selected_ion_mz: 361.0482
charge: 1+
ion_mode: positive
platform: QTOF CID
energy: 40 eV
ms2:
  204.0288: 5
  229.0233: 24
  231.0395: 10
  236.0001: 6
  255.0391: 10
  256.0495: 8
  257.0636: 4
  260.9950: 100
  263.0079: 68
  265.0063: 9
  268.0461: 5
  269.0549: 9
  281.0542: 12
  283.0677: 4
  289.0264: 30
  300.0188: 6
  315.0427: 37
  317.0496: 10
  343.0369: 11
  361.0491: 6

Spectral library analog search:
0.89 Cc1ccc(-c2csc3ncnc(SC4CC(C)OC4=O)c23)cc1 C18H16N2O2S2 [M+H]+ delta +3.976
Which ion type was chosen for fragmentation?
[M+H]+
Neutral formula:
C17H13FN2O2S2
Determine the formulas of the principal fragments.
315.0427 C16H12FN2S2+, 289.0264 C14H10FN2S2+, 260.9950 C12H6FN2S2+
Identify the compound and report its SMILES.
c1nc(SC2CC(C)OC2=O)c2c(-c3ccc(F)cc3)csc2n1
